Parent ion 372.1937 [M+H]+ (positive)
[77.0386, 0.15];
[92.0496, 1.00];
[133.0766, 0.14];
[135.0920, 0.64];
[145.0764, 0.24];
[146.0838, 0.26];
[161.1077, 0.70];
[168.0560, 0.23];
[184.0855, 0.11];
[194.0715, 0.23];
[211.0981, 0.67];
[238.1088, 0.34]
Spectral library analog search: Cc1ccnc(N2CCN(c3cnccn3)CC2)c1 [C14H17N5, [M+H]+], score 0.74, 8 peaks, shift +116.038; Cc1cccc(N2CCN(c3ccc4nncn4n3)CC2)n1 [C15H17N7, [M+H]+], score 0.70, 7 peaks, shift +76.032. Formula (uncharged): C21H21N7. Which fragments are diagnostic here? 77.0386 = phenyl. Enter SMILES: Cc1ccnc(N2CCN(c3ncnc4c3cnn4-c3ccccc3)CC2)c1. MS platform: Bruker timsTOF Pro 2. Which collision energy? 60 eV. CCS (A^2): 191.3.
